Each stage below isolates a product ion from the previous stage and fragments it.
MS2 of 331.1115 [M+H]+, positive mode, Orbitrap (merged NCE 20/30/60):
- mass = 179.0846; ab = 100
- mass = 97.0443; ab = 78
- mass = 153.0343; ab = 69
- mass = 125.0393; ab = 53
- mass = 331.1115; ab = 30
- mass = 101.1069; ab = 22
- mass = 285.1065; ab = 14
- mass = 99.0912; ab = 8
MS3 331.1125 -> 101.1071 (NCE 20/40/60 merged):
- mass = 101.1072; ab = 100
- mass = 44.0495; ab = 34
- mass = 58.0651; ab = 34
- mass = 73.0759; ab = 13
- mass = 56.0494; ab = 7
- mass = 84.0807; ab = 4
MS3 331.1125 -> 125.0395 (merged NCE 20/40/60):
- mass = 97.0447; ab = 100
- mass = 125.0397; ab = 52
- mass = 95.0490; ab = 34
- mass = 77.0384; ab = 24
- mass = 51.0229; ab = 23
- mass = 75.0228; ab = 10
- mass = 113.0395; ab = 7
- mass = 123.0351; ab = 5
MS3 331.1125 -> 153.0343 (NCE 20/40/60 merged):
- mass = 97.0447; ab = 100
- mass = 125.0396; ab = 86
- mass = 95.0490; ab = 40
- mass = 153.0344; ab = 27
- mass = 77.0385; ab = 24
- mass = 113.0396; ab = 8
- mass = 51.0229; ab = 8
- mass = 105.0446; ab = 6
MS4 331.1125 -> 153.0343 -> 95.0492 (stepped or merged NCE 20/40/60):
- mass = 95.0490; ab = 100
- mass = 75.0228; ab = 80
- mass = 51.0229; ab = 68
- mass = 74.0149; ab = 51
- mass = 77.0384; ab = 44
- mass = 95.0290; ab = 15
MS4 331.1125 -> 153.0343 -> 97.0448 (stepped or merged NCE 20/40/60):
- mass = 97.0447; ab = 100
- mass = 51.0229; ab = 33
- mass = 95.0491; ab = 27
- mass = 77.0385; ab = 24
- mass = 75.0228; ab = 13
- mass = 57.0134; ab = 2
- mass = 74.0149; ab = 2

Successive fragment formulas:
C14H20FN2O4S+ -(C9H7FO4S)-> C5H13N2+
C14H20FN2O4S+ -(C7H14N2O3S)-> C7H6FO+
C14H20FN2O4S+ -(C6H14N2O2S)-> C8H6FO2+ -(C2O2)-> C6H6F+
formula	C14H19FN2O4S
smiles	CS(=O)(=O)N1CCCN(C(C(=O)O)c2ccc(F)cc2)CC1
